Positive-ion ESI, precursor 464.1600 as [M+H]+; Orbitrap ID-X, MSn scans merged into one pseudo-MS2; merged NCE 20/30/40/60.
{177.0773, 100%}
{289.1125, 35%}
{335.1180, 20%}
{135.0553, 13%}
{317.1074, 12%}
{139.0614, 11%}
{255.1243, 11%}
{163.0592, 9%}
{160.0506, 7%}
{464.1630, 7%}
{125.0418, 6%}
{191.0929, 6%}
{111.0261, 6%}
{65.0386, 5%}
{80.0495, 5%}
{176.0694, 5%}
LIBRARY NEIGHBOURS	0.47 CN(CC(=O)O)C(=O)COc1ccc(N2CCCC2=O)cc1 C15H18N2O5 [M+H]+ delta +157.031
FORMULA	C20H25N5O6S
FRAGMENTS	335.1180 C15H19N4O3S+, 317.1074 C15H17N4O2S+, 289.1125 C14H17N4OS+, 177.0773 C8H9N4O+, 160.0506 C8H6N3O+, 139.0614 C5H7N4O+, 135.0553 C7H7N2O+, 125.0418 C7H9S+
CLASS	Organic acids and derivatives > Carboxylic acids and derivatives > Amino acids, peptides, and analogues
SMILES	Cc1cc(C(=O)NC(CCC(=O)O)C(=O)O)sc1CCC1CNc2[nH]c(N)nc(=O)c2C1
NAME	Pelitrexol
